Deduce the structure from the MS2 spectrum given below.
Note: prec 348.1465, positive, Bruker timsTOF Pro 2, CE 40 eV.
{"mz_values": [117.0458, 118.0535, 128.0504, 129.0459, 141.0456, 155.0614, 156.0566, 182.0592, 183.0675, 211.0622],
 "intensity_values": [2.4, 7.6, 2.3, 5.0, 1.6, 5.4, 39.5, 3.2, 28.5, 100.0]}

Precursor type [M+H]+; M(neutral) = 348.1465 - 1.0073 = 347.1392 Da.
At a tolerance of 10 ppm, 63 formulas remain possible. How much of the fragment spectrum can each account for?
C16H18FN5O3 -0.4 ppm, 98%
C19H17N5O2 +2.9 ppm, 98%
C14H18ClN9 +5.3 ppm, 98%
Fragment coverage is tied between C19H17N5O2 and C14H18ClN9; the assignment is C19H17N5O2 (+2.9 ppm, RDBE 14).
Candidate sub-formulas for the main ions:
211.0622 C11H7N4O+, loss of C8H11NO
183.0675 C10H7N4+, loss of C9H11NO2
156.0566 C9H6N3+, loss of C10H12N2O2
Bond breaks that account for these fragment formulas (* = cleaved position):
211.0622 *C(=O)c1ccc(-n2ncc(C#N)c2N)cc1
183.0675 *c1ccc(-n2ncc(C#N)c2N)cc1
156.0566 *c1ccc(-n2ncc(*)c2N)cc1
Confirmed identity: 4-(5-amino-4-cyano-1H-pyrazol-1-yl)-N-(2-methoxy-5-methylphenyl)benzamide, C19H17N5O2, COc1ccc(C)cc1NC(=O)c1ccc(-n2ncc(C#N)c2N)cc1
